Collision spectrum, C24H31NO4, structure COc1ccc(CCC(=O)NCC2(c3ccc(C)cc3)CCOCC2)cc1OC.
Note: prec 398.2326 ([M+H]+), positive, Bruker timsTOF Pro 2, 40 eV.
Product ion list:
{105.070, 18} [C8H9+] {128.062, 3} [C10H8+] {129.070, 4} [C10H9+] {143.086, 40} [C11H11+] {145.101, 10} [C11H13+] {151.076, 100} [C9H11O2+] {156.094, 4} [C12H12+] {159.117, 3} [C12H15+] {165.091, 3} [C10H13O2+] {171.117, 22} [C13H15+] {193.086, 7} [C11H13O3+]
